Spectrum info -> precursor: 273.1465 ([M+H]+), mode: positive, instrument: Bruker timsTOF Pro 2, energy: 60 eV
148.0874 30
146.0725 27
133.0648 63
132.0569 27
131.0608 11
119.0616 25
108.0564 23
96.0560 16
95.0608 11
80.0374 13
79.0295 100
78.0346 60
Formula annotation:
C13H16N6O
Exercise: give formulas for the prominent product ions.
148.0874 C8H10N3+, 146.0725 C8H8N3+, 132.0569 C7H6N3+, 119.0616 C7H7N2+, 108.0564 C5H6N3+, 96.0560 C4H6N3+, 79.0295 C4H3N2+, 78.0346 C5H4N+
Title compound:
N-{1-[1-(pyrimidin-2-yl)pyrrolidin-3-yl]-1H-pyrazol-3-yl}acetamide
Structural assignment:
C1C(n2ccc(NC(C)=O)n2)CCN1c1ncccn1
